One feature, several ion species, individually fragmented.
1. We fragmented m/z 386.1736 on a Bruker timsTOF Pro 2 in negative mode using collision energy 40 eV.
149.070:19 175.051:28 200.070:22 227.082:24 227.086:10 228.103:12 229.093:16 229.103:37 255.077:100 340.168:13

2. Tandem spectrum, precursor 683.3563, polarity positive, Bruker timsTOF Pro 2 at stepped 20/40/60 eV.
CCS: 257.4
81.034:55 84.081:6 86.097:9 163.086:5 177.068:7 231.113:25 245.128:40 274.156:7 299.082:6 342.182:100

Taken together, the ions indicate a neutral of 341.1754 from 386.1736 as [M+HCOO]-; 341.1745 from 683.3563 as [2M+H]+.
Determine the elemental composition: C19H23N3O3. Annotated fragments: from the [2M+H]+ precursor, 342.182 C19H24N3O3+, 245.128 C14H17N2O2+, 231.113 C13H15N2O2+, 86.097 C5H12N+, 81.034 C5H5O+. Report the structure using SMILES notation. CC1CC(NC(=O)NCc2cccc(C(=O)NCc3ccco3)c2)C1. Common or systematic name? N-[(furan-2-yl)methyl]-3-({[(3-methylcyclobutyl)carbamoyl]amino}methyl)benzamide.
